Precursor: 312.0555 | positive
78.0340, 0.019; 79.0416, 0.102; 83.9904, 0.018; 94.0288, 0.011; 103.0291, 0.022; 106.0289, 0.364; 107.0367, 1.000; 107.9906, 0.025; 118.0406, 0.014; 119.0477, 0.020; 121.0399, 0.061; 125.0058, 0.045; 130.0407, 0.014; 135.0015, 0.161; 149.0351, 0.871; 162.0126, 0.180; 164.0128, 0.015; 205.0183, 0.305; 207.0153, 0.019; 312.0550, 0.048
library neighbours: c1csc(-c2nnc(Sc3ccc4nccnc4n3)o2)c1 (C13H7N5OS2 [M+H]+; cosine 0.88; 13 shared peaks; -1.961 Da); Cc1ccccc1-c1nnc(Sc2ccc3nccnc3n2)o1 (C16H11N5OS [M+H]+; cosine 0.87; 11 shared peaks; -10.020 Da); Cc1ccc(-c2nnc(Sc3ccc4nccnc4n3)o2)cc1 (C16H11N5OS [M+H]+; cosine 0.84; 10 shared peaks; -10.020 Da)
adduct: [M+H]+
formula: C14H9N5O2S
fragments: 162.0126 C7H4N3S+, 149.0351 C7H5N2O2+, 135.0015 C6H3N2S+, 121.0399 C6H5N2O+
smiles: Cc1occc1-c1nnc(Sc2ccc3nccnc3n2)o1
instrument: Bruker timsTOF Pro 2
collision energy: stepped 20/40/60 eV
ccs: 167.2
